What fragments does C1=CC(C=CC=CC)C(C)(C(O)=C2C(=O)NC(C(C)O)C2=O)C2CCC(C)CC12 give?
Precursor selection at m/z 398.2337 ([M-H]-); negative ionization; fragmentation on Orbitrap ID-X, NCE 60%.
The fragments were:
strong (>30%): 68.998 41.998 98.024 96.009 98.001 81.022 122.996 125.011
